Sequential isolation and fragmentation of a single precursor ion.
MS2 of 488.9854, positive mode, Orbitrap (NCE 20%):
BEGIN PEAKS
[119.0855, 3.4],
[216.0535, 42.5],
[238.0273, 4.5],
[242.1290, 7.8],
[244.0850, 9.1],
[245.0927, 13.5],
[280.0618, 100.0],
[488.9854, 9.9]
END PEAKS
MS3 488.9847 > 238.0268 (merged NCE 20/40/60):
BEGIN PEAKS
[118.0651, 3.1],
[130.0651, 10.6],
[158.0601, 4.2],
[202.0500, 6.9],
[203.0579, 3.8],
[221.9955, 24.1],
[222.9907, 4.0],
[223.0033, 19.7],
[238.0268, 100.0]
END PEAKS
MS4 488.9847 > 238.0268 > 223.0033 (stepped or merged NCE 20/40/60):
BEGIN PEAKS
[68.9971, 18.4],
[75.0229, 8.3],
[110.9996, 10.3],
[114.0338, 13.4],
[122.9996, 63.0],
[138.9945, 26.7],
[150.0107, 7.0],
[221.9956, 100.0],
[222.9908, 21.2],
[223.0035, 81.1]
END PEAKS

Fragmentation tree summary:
C19H16Cl3N2O5S+ -(C8H7Cl2NO2S)-> C11H9ClNO3+ -(CH3)-> C10H6ClNO3+
1. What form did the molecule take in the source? [M+H]+
2. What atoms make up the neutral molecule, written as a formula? C19H15Cl3N2O5S
3. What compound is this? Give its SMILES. c1(C(=O)O)cc2c(Cl)c(N3CCN(S(=O)(=O)c4c(Cl)cccc4Cl)CC3)ccc2o1
4. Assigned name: Vonafexor
